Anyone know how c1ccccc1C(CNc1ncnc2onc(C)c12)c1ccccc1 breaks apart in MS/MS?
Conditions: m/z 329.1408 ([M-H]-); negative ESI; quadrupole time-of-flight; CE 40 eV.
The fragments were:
**>30%** 167.087
**5-30%** 106.040,149.045,165.071
Collision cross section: 201.6
